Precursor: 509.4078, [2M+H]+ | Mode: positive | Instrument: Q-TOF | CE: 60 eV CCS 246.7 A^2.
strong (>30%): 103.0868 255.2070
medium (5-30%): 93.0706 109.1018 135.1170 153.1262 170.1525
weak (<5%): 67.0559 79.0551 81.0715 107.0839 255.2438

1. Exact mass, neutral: 254.1994
2. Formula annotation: C14H26N2O2
3. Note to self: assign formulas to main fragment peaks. 255.2070 C14H27N2O2+; 170.1525 C10H20NO+; 153.1262 C10H17O+; 135.1170 C10H15+; 109.1018 C8H13+; 103.0868 C4H11N2O+; 93.0706 C7H9+; 67.0559 C5H7+
4. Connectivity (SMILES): CC(C)NC(=O)NC1CCC2(CCOCC2)CC1
5. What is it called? 1-{3-oxaspiro[5.5]undecan-9-yl}-3-(propan-2-yl)urea
